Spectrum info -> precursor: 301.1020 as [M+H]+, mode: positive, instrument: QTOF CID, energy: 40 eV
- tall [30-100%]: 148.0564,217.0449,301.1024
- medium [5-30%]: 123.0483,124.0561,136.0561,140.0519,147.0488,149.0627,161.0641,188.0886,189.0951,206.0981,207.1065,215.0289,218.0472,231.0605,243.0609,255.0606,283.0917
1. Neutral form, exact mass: 300.0944
2. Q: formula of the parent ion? C13H18FN2O3S+
3. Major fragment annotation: 283.0917 C13H16FN2O2S+, 243.0609 C10H12FN2O2S+, 217.0449 C8H10FN2O2S+, 215.0289 C8H8FN2O2S+, 148.0564 C9H7FN+
4. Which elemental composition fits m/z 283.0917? C13H16FN2O2S+
5. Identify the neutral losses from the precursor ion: H2O (water) to 283.0917
6. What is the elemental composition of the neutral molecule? C13H17FN2O3S
7. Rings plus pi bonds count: 6
8. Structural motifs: aniline nitrogen, sulfonamide, benzene ring, morpholine, aryl fluoride
9. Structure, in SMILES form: CNS(=O)(=O)c1ccc(N2CC3CCC(C2)O3)c(F)c1
